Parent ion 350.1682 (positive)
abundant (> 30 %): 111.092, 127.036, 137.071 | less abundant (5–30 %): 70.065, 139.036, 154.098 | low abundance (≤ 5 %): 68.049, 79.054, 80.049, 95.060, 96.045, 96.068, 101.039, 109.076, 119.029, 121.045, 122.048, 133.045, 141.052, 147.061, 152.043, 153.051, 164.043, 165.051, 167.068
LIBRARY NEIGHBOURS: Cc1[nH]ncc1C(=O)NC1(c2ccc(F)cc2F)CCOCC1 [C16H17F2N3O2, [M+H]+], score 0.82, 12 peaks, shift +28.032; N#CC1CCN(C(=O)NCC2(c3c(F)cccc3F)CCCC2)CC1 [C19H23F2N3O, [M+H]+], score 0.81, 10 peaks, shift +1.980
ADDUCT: [M+H]+
NEUTRAL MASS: 349.1602
FORMULA: C18H21F2N3O2
RDBE: 9
SMILES: Cc1nn(C)c(C)c1C(=O)NC1(c2ccc(F)cc2F)CCOCC1
INSTRUMENT: Bruker timsTOF Pro 2
COLLISION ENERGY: 60 eV
CCS: 184.0
